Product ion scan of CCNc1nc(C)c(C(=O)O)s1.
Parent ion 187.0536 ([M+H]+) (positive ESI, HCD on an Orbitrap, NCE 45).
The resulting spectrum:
{"peaks": [[73.0105,572],[88.0214,369],[112.0089,189,"C4H4N2S+"],[115.0324,877,"C4H7N2S+"],[141.0117,141,"C5H5N2OS+"],[158.0144,312,"C5H6N2O2S+"],[159.0222,999,"C5H7N2O2S+"],[187.0536,228,"C7H11N2O2S+"]]}
